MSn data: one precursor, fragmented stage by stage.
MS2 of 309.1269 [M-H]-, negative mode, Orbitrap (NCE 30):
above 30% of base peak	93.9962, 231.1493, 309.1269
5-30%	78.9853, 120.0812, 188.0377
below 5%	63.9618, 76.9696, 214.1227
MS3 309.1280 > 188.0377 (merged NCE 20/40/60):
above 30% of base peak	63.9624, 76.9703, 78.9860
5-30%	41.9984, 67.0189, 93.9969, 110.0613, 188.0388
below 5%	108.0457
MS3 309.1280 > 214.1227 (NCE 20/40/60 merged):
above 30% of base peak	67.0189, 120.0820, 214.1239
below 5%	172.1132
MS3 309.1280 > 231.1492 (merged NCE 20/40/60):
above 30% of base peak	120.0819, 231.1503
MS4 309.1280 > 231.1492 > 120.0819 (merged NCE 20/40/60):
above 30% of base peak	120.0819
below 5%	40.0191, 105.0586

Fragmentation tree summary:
C15H21N2O3S- -(C8H11N)-> C7H10NO3S-
C15H21N2O3S- -(CH5NO2S)-> C14H16NO-
C15H21N2O3S- -(CH2O2S)-> C14H19N2O- -(C6H9NO)-> C8H10N-
{"formula": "C15H22N2O3S", "smiles": "Cc1cc(C)cc(NC(=O)C2CCN(S(C)(=O)=O)CC2)c1"}
